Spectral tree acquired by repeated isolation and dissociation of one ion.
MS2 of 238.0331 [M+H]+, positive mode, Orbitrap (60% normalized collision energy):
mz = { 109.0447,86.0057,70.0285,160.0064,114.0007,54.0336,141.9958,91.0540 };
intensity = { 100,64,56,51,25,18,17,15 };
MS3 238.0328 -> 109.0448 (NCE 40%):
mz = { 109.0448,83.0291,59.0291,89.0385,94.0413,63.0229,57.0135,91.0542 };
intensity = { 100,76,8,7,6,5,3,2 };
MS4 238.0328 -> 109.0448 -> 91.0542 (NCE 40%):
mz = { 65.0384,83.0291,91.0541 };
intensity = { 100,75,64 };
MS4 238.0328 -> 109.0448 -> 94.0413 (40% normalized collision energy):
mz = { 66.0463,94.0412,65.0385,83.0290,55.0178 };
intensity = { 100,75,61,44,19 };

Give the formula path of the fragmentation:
C11H9FNO2S+ -(C4H3NO2S)-> C7H6F+
Question: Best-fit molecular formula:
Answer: C11H8FNO2S
Question: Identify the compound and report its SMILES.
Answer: c1(C(=O)O)cnc(Cc2ccc(F)cc2)s1
